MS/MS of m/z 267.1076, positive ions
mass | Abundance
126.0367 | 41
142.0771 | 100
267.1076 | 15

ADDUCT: [M+H]+
CANDIDATE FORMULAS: C13H21Cl2F (-0.4 ppm), C12H15FN4S (+0.7 ppm), C9H13F3N4O2 (+4.7 ppm); 10 CHNOPSFCl formulas within 5 ppm
FORMULA: C12H15FN4S
RDBE: 7
SMILES: c1(CNc2ncnc(CC)c2F)sc(C)nc1C
INSTRUMENT: Orbitrap ID-X
COLLISION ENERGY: NCE 20
